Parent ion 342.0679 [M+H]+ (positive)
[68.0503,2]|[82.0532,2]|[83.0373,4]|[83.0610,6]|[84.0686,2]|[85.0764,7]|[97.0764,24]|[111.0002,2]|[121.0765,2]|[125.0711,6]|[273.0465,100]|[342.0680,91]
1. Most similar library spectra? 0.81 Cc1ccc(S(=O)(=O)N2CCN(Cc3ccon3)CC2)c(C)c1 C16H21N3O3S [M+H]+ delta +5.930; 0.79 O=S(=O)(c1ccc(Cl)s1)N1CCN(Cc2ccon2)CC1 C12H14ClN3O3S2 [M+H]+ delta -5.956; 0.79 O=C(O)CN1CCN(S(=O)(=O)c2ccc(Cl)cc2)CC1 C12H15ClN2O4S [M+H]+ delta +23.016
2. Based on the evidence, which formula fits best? C14H16ClN3O3S
3. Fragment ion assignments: 273.0465 C11H14ClN2O2S+, 125.0711 C6H9N2O+, 97.0764 C5H9N2+, 85.0764 C4H9N2+, 83.0610 C4H7N2+, 83.0373 C4H5NO+
4. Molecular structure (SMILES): O=S(=O)(c1cccc(Cl)c1)N1CCN(Cc2ccon2)CC1
5. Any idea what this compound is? 1-(3-chlorobenzenesulfonyl)-4-[(1,2-oxazol-3-yl)methyl]piperazine
6. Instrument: Bruker timsTOF Pro 2
7. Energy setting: 20/40/60 eV combined
8. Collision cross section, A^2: 177.7
